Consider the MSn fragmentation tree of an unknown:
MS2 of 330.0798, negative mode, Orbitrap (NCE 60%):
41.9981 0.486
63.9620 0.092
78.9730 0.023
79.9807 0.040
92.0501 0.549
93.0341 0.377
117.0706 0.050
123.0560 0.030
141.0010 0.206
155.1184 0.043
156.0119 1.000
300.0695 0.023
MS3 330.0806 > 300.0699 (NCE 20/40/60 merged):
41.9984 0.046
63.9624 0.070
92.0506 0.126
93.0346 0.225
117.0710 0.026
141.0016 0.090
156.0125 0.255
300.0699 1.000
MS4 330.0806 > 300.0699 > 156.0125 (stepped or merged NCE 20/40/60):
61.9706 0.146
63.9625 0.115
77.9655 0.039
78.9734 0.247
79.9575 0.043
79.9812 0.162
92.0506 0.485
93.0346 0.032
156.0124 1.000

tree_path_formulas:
C17H16NO4S- -(CH2O)-> C16H14NO3S- -(C10H8O)-> C6H6NO2S-
Adduct: [M-H]-
Formula: C17H17NO4S
Smiles: O=C(CC1OCCc2ccccc21)NS(=O)(=O)c1ccccc1
